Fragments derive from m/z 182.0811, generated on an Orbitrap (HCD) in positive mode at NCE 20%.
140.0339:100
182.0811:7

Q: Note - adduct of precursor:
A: [M+H]+
Q: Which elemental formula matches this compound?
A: C9H11NO3
Q: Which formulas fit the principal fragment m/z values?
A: 140.0339 C6H6NO3+
Q: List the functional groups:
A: carboxylic acid; pyridine
Q: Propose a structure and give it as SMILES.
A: CC(C)Oc1cncc(C(=O)O)c1
Q: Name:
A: 5-Isopropoxynicotinic acid
